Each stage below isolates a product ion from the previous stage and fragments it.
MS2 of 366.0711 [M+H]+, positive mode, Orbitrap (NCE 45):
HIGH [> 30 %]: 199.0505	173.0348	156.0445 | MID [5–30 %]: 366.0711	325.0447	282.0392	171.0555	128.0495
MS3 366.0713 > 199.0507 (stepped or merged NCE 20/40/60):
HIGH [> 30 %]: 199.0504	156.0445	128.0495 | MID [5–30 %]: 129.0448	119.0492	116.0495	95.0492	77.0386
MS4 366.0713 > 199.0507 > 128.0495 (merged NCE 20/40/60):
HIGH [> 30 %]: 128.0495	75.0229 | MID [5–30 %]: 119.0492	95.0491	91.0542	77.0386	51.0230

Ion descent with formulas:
C19H13FN3O2S+ -(C8H6FNS)-> C11H7N2O2+
1. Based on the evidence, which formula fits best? C19H12FN3O2S
2. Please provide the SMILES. c1cc(F)c2cc(C3=NN=C(C)Cc4cc5[nH]c(=O)oc5cc43)sc2c1
3. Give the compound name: Afizagabar
